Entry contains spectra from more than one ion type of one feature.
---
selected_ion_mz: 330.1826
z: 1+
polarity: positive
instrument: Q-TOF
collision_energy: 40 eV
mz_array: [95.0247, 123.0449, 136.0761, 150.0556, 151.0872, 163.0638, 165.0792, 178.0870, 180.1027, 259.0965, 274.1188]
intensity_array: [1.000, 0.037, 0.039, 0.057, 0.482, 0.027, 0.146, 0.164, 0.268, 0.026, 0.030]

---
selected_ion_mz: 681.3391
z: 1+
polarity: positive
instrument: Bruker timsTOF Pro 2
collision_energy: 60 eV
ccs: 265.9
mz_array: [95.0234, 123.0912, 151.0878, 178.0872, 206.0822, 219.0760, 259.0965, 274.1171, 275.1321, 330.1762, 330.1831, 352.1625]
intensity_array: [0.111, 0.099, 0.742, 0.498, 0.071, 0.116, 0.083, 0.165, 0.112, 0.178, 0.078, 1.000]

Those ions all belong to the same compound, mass 329.1753 from 330.1826 as [M+H]+; 329.1749 from 681.3391 as [2M+Na]+.
formula	C18H23N3O3
fragments	from the [2M+Na]+ precursor, 352.1625 C18H23N3NaO3+; 178.0872 C10H12NO2+; 151.0878 C8H11N2O+; 123.0912 C7H11N2+; 95.0234 C4H3N2O+
smiles	COc1ccc2c(c1)N(C(=O)c1cnn(CC(C)C)c1)CC(C)O2
